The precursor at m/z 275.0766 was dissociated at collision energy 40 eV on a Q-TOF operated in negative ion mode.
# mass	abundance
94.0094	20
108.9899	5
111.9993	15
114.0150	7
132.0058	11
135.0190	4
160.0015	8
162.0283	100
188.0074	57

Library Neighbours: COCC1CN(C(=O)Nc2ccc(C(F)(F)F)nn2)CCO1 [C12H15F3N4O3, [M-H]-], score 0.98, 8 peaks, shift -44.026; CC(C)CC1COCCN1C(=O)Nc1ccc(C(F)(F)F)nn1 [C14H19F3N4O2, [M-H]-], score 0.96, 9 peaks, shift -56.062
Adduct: [M-H]-
Neutral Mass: 276.0834
Candidate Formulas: C10H11F3N4O2 (+1.7 ppm), C13H13FN4S (-2.2 ppm), C10H19F3OS2 (+3.4 ppm); 31 CHNOPSFCl formulas within 10 ppm
Formula: C10H11F3N4O2
Fragments: 188.0074 C6HF3N3O-; 162.0283 C5H3F3N3-; 111.9993 C5F2N-
Rdbe: 6
Smiles: N(C(=O)N1CCOCC1)c1ccc(C(F)(F)F)nn1
